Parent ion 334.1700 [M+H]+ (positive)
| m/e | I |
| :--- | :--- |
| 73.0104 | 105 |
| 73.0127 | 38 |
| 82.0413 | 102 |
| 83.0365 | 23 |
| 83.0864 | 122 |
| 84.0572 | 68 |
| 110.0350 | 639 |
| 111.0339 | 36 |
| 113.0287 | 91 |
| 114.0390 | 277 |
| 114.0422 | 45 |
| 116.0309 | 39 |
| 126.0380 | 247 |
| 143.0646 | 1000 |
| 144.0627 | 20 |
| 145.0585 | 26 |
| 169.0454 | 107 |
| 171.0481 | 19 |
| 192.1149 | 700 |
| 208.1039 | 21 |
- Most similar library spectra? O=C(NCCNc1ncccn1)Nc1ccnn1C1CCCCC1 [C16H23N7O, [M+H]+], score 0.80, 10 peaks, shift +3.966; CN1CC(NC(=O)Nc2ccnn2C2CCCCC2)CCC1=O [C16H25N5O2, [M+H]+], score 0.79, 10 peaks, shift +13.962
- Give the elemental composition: C16H23N5OS
- What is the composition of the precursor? C16H24N5OS+
- Annotated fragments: 143.0646 C6H11N2S+; 126.0380 C6H8NS+; 114.0390 C5H8NS+; 110.0350 C4H4N3O+; 83.0864 C6H11+
- Contained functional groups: urea, pyrazole, thiazole
- Report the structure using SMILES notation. C1CCCC(n2nccc2NC(=O)NCCc2ncc(C)s2)C1
- MS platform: Bruker timsTOF Pro 2
- CE: 20/40/60 eV combined
- Collision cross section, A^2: 183.3
